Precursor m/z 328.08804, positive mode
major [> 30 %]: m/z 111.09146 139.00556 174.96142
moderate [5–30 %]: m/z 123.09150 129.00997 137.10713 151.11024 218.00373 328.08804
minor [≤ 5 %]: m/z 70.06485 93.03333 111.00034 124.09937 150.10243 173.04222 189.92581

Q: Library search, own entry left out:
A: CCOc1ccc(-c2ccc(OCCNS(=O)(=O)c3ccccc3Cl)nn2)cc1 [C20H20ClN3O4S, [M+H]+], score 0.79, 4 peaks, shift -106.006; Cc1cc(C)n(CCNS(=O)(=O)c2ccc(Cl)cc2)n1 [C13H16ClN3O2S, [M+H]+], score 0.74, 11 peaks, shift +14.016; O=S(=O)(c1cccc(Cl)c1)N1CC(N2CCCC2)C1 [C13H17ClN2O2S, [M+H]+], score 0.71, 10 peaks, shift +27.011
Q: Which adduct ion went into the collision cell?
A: [M+H]+
Q: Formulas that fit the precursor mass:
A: C14H18ClN3O2S (-0.2 ppm), C12H12ClF2N7 (-1.0 ppm), C9H15F2N5O4S (-1.6 ppm), C23H9N3 (+3.4 ppm); 35 CHNOPSFCl formulas within 5 ppm
Q: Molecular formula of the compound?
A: C14H18ClN3O2S
Q: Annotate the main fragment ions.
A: 218.00373 C8H9ClNO2S+, 174.96142 C6H4ClO2S+, 151.11024 C8H13N3+, 137.10713 C8H13N2+, 124.09937 C7H12N2+, 123.09150 C7H11N2+, 111.09146 C6H11N2+
Q: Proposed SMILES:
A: Cc1nn(CCNS(=O)(=O)c2ccc(Cl)cc2)c(C)c1C
Q: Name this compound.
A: [(4-chlorophenyl)sulfonyl][2-(3,4,5-trimethylpyrazolyl)ethyl]amine
Q: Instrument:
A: Orbitrap ID-X
Q: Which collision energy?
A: 45% (normalized)
